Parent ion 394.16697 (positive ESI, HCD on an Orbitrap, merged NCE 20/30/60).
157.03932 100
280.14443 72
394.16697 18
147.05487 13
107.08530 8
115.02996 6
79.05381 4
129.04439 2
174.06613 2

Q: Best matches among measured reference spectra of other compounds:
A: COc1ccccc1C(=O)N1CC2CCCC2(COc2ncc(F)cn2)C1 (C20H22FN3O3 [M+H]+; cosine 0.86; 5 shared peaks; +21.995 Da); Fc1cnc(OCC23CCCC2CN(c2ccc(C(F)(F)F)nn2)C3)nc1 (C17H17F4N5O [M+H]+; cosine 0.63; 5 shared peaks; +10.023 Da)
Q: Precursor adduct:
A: [M+H]+
Q: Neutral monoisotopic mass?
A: 393.1601
Q: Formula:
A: C21H20FN5O2
Q: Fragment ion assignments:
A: 280.14443 C17H18N3O+, 157.03932 C9H5N2O+, 147.05487 C8H7N2O+
Q: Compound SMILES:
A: O=C(c1ccc2nccnc2c1)N1CC2CCCC2(COc2ncc(F)cn2)C1
